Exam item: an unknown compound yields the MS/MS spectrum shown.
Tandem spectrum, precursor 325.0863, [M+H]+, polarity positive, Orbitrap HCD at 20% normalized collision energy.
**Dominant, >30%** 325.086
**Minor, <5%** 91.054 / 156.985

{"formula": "C14H14ClFN4O2", "smiles": "c1c(F)ccc(C(=O)Nc2cnc(OC)nc2N(C)C)c1Cl"}
